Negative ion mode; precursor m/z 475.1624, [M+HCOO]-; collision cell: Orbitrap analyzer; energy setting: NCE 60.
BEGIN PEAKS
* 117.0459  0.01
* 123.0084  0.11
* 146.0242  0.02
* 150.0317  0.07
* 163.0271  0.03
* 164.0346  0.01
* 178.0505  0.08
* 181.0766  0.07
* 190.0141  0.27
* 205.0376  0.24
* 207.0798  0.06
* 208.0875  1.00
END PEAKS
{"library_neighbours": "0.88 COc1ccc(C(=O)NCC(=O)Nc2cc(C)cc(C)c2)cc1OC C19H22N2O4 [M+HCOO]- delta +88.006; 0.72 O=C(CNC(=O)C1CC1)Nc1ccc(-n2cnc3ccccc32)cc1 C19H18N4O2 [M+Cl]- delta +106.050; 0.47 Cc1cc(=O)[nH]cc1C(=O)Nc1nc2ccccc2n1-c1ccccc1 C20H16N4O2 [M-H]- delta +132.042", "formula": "C24H22N4O4", "precursor_ion": "C25H23N4O6-", "smiles": "n1(-c2ccc(NC(=O)CNC(=O)c3ccc(OC)c(OC)c3)cc2)cnc2ccccc21"}
